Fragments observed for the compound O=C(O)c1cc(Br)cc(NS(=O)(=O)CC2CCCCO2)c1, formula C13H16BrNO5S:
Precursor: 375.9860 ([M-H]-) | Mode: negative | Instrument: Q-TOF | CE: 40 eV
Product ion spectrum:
375.984=39 C13H15BrNO5S-
331.996=12 C12H15BrNO3S-
252.070=25 C12H14NO3S-
232.917=3
212.944=24 C7H4BrNO2-
169.960=32 C6H5BrN-
168.957=6
168.952=31
78.918=100 Br-
